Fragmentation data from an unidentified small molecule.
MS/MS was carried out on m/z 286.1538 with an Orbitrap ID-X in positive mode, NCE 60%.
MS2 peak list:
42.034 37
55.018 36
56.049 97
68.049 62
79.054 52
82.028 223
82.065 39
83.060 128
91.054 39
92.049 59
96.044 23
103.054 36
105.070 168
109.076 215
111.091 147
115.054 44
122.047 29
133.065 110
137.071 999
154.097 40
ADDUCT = [M+H]+
FORMULA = C16H19N3O2
SMILES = CCc1nn(C)cc1C(=O)NC1c2ccccc2CC1O
